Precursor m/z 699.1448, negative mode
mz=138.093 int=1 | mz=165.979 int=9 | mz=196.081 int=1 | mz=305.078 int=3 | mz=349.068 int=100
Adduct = [2M-H]-
Neutral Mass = 350.0759
Formula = C16H18N2O3S2
Fragments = 165.979 C7H4NS2-
Groups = carboxylic acid; amide; piperidine; thiophene; thiazole
Smiles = O=C(O)CCC1CCCN(C(=O)c2cnc(-c3ccsc3)s2)C1
Instrument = Bruker timsTOF Pro 2
Collision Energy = stepped 20/40/60 eV
Ccs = 244.3
